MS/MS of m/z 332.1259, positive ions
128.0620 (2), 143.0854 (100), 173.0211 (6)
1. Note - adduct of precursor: [M+H-H2O]+
2. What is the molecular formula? C19H18F3NO2
3. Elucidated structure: O=C(NCC1(O)CCc2ccccc2C1)c1ccccc1C(F)(F)F
4. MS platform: Orbitrap ID-X
5. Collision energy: NCE 30
